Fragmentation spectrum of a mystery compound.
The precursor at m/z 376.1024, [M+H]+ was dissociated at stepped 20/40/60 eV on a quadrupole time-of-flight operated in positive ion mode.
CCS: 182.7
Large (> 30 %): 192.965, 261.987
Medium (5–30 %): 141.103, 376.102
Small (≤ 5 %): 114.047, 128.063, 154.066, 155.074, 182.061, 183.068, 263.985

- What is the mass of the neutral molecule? 375.0946
- Which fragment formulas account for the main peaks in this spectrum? 261.987 C12H9BrNO+; 154.066 C11H8N+; 141.103 C7H13N2O+
- Give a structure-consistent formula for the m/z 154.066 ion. C11H8N+
- Top-ranked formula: C18H22BrN3O
- Functional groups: amide, secondary amine, benzene ring, pyrrolidine, aryl bromide
- What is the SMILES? CNCC1CCN(C(=O)c2ccc(-c3ccccc3Br)n2C)C1
